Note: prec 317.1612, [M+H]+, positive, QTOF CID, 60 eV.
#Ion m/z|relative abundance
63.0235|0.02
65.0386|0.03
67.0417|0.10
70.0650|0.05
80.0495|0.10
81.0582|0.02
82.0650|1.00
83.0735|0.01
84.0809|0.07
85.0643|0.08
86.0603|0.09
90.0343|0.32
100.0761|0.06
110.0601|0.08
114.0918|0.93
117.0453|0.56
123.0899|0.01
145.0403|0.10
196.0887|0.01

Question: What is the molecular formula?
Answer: C16H20N4O3
Question: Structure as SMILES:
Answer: CNC(=O)C1(COC)CCCN1C(=O)Cc1ccc(C#N)nc1
